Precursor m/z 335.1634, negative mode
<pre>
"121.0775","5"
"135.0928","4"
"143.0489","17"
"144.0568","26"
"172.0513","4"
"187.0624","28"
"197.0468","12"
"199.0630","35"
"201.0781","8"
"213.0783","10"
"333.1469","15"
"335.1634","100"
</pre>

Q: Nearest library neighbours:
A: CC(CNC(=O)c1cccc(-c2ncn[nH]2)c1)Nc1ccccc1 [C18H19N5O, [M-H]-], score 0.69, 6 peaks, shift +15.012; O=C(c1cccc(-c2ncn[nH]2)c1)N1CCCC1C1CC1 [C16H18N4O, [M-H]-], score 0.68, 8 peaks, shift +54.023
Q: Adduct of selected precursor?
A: [M-H]-
Q: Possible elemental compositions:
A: C18H20N6O (+2.4 ppm), C13H20F4N6 (+6.3 ppm), C17H24N2O5 (+6.4 ppm); 39 CHNOPSFCl formulas within 10 ppm
Q: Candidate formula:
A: C18H20N6O
Q: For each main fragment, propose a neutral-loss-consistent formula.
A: 199.0630 C10H7N4O-; 197.0468 C10H5N4O-; 187.0624 C9H7N4O-; 144.0568 C8H6N3-; 143.0489 C10H7O-
Q: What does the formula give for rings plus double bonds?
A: 12
Q: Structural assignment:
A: Cn1nccc1C1CCCN(C(=O)c2cccc(-c3ncn[nH]3)c2)C1
Q: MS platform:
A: Bruker timsTOF Pro 2
Q: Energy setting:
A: 40 eV
Q: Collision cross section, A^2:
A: 180.5
